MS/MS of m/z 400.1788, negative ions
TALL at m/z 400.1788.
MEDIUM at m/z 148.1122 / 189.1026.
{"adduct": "[M+Cl]-", "formula": "C22H27N3O2", "precursor_ion": "C22H27ClN3O2-", "fragments": "189.1026 C11H13N2O-", "smiles": "CC(C)(C)c1ccc(NC(=O)NCC2CC(=O)N(c3ccccc3)C2)cc1", "instrument": "Orbitrap ID-X", "collision_energy": "merged NCE 15/20/30/60"}
